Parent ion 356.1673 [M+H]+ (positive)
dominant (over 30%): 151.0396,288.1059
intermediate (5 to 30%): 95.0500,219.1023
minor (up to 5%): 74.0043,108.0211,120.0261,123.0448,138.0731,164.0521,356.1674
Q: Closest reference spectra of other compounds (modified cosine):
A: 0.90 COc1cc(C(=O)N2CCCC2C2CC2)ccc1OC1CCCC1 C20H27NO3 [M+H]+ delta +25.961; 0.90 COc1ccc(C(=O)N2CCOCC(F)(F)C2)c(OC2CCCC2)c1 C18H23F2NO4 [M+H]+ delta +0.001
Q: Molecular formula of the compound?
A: C18H23F2NO4
Q: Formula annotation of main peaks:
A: 288.1059 C13H16F2NO4+, 164.0521 C6H8F2NO2+
Q: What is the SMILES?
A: COc1ccc(C(=O)N2CCOC(C(F)F)C2)c(OC2CCCC2)c1
Q: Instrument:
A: Bruker timsTOF Pro 2
Q: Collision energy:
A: 20/40/60 eV combined
Q: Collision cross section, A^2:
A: 180.9
